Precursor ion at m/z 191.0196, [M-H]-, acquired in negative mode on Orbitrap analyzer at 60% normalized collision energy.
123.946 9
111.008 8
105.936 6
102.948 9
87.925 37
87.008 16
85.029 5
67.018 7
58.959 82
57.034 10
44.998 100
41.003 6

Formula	C6H8O7
